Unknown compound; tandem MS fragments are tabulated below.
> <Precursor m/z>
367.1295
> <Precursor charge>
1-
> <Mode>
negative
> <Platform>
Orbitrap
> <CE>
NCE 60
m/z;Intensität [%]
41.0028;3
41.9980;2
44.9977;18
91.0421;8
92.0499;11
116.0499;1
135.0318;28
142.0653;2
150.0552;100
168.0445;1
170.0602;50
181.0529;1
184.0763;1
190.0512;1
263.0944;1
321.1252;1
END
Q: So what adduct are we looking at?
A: [M+HCOO]-
Q: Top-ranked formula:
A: C19H18N2O3
Q: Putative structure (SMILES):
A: COC(=O)c1cccc(NC(=O)CCc2cccc3[nH]ccc23)c1
Q: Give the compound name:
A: METHYL 3-[3-(1H-INDOL-4-YL)PROPANAMIDO]BENZOATE
